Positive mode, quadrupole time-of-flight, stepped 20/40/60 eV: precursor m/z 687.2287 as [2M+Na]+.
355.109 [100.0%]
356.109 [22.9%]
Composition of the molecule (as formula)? C17H20N2O3S
Precursor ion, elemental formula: C34H40N4NaO6S2+
